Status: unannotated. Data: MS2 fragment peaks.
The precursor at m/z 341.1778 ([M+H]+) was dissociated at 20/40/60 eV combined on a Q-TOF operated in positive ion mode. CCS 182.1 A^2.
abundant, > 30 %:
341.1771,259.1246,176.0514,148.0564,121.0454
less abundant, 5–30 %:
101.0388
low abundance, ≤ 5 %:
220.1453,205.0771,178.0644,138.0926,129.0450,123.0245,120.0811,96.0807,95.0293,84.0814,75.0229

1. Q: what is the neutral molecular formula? C19H21FN4O
2. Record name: 2-(3-fluorophenyl)-4-({2-[(4-methyl-1H-pyrazol-1-yl)methyl]pyrrolidin-1-yl}methyl)-1,3-oxazole
3. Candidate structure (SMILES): C1(Cn2cc(C)cn2)CCCN1Cc1coc(-c2cccc(F)c2)n1
